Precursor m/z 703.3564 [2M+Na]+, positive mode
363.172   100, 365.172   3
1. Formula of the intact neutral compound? C17H28N2O3S
2. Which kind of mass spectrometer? Bruker timsTOF Pro 2
3. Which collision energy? 60 eV
4. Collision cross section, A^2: 260.9
